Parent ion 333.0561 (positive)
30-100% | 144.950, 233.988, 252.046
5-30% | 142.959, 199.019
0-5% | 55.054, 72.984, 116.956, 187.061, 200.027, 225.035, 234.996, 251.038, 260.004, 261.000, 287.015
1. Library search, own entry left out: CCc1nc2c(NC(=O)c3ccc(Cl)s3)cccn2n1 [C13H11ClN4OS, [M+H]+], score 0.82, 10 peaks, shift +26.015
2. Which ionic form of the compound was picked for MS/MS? [M+H]+
3. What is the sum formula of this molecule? C15H13ClN4OS
4. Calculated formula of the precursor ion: C15H14ClN4OS+
5. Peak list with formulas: 287.015 C13H8ClN4S+; 251.038 C13H7N4S+; 144.950 C5H2ClOS+; 142.959 C5H2ClNS+
6. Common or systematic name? 5-CHLORO-N-{3-CYCLOBUTYL-[1,2,4]TRIAZOLO[4,3-A]PYRIDIN-8-YL}THIOPHENE-2-CARBOXAMIDE
7. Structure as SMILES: C1CCC1c1nnc2c(NC(=O)c3ccc(Cl)s3)cccn12
8. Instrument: Orbitrap ID-X
9. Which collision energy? NCE 60%
